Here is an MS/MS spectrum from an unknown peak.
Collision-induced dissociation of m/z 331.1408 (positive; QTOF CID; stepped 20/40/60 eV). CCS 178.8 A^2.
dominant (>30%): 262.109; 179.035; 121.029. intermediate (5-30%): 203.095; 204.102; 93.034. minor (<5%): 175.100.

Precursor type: [M+H]+
Composition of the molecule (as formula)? C16H18N4O4
Structure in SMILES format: O=C(O)COc1ccc(C(=O)N2CCCC2Cn2cncn2)cc1
